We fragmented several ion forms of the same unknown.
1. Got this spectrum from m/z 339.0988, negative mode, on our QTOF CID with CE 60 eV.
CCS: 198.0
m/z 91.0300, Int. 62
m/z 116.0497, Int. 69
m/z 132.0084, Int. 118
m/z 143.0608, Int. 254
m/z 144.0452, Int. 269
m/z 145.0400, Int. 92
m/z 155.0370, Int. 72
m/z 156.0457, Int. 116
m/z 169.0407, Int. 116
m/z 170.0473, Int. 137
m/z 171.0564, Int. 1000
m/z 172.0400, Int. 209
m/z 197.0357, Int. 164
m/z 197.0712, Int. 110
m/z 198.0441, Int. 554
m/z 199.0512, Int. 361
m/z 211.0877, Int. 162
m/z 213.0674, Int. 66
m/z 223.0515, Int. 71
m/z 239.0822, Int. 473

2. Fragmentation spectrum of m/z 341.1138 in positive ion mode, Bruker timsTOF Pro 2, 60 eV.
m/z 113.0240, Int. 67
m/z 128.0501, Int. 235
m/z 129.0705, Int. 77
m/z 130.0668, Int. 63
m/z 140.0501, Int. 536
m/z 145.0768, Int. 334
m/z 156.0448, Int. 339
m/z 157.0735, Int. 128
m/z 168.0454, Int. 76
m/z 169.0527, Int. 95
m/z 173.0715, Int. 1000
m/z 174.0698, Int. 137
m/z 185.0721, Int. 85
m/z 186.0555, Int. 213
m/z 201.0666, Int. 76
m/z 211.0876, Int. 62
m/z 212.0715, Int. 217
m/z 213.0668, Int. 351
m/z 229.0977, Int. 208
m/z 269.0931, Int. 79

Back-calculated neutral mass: 340.1061 from 339.0988 as [M-H]-; 340.1065 from 341.1138 as [M+H]+.
Question: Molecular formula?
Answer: C18H16N2O5
Question: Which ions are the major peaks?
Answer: from the [M+H]+ precursor, 213.0668 C12H9N2O2+, 173.0715 C10H9N2O+, 156.0448 C10H6NO+, 145.0768 C9H9N2+, 140.0501 C10H6N+
Question: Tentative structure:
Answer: O=C(O)C1CC1C(=O)Nc1cccc(-c2ccc3c(c2)OCCO3)n1
